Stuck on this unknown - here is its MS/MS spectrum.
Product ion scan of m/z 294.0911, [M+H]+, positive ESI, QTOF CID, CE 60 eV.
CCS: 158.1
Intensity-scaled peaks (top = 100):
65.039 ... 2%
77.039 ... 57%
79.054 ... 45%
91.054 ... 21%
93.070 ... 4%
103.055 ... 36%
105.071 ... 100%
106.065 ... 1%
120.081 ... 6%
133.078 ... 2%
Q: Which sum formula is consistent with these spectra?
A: C13H15N3O3S
Q: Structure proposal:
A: Cc1cccc(CS(=O)(=O)Nc2noc(C3CC3)n2)c1
